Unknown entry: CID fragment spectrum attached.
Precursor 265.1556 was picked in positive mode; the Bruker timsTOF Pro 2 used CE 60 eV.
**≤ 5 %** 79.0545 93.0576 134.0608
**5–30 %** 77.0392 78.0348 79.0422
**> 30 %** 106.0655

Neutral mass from [M+H]+: 265.1556 - 1.0073 = 264.1483 Da.
formula_candidates=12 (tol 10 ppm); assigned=C14H20N2O3; error=+3.5 ppm; rdbe=6
Working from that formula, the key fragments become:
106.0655 C7H8N+, loss of C7H13NO3
79.0422 C5H5N+, loss of C9H16NO3
78.0348 C5H4N+, loss of C9H17NO3
77.0392 C6H5+, loss of C8H16N2O3
This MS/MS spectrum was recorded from CCC(C)C(NC(=O)C(C)c1cccnc1)C(=O)O, which has the formula C14H20N2O3.
